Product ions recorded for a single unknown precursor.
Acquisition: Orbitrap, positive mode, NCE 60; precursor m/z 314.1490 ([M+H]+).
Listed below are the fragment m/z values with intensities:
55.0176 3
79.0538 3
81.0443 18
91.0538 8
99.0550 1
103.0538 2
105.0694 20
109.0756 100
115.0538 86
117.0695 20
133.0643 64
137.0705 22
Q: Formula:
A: C17H19N3O3
Q: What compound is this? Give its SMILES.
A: CCn1ccc(CC(=O)NC2CC(C(=O)O)c3ccccc32)n1
